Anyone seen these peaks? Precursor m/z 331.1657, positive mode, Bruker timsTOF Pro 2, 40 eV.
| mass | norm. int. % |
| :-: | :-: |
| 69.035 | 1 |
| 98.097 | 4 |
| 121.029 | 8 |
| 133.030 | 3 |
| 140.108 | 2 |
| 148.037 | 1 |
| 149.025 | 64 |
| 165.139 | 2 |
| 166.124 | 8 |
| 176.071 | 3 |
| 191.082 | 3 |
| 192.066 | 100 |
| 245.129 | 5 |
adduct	[M+H]+
candidate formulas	C10H24ClFN6O3 (+0.5 ppm), C18H22N2O4 (+1.4 ppm), C14H28ClFO5 (-7.6 ppm), C15H26N2O4S (-8.8 ppm), C13H20F2N6O2 (-9.6 ppm); 47 CHNOPSFCl formulas within 10 ppm
formula	C18H22N2O4
precursor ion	C18H23N2O4+
fragments	245.129 C14H17N2O2+; 192.066 C10H10NO3+; 166.124 C10H16NO+; 149.025 C8H5O3+; 121.029 C7H5O2+; 98.097 C6H12N+
smiles	N1(C(=O)c2cccc(C(=O)O)c2)CCN(C(=O)C2CC2)CC1(C)C
